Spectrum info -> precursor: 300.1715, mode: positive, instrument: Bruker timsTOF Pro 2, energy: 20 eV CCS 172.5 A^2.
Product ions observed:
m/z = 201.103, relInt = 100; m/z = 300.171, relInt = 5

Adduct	[M+H]+
Neutral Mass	299.1634
Formula	C17H21N3O2
Name	N-[(4-methoxyphenyl)(1-methyl-1H-imidazol-2-yl)methyl]pent-4-enamide
Smiles	C=CCCC(=O)NC(c1ccc(OC)cc1)c1nccn1C
